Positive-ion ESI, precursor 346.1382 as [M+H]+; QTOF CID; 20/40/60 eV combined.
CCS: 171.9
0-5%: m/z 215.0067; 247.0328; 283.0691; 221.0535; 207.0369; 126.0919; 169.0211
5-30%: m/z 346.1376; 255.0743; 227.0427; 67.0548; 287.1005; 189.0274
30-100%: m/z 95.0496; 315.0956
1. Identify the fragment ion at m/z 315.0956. C14H14F3N2O3+
2. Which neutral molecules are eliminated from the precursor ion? CH5N (methylamine) to 315.0956
3. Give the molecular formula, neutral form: C15H18F3N3O3
4. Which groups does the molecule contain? ester; amide; methoxy; pyridine; trifluoromethyl
5. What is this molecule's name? methyl 2-{[2-(methylcarbamoyl)cyclopentyl]amino}-6-(trifluoromethyl)pyridine-3-carboxylate
6. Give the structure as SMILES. CNC(=O)C1CCCC1Nc1nc(C(F)(F)F)ccc1C(=O)OC
